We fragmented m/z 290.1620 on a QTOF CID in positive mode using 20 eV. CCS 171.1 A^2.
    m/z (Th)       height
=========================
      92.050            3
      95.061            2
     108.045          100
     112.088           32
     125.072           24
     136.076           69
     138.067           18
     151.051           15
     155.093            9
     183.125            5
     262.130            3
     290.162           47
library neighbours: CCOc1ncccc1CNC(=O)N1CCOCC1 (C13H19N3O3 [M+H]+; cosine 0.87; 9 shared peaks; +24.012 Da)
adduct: [M+H]+
formula: C14H19N5O2
fragments: 155.093 C6H11N4O+, 151.051 C7H7N2O2+, 138.067 C6H8N3O+, 136.076 C8H10NO+, 125.072 C6H9N2O+, 112.088 C5H10N3+, 108.045 C6H6NO+, 92.050 C6H6N+
smiles: O(CC)c1ncccc1CNC(=O)Nc1c(C)n[nH]c1C
